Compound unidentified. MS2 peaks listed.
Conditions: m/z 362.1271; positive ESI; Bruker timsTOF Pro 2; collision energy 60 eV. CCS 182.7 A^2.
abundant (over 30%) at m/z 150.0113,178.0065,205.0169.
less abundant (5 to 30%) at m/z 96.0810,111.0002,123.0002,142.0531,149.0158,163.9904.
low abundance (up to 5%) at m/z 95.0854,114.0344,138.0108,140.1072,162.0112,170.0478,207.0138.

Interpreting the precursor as [M+H]+ gives M = 362.1271 - 1.0073, i.e. 361.1198 Da.
Elemental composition C18H20ClN3O3 (+1.4 ppm, RDBE 10), picked from 88 formulas within 10 ppm.
Identify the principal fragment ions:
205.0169 C10H6ClN2O+, loss of C8H15NO2
162.0112 C9H5ClN+, loss of C9H16N2O3
142.0531 C9H6N2+, loss of C9H15ClNO3
111.0002 C6H4Cl+, loss of C12H17N3O3
96.0810 C6H10N+, loss of C12H11ClN2O3
Cleavage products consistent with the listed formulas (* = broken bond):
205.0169 *C(=O)c1c[nH]nc1-c1cccc(Cl)c1
142.0531 *c1cccc(-c2n[nH]cc2*)c1
111.0002 *c1cccc(Cl)c1
96.0810 *CC1CCCN(*)C1
It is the C18H20ClN3O3 compound drawn as O=C(O)CCC1CCCN(C(=O)c2c[nH]nc2-c2cccc(Cl)c2)C1.
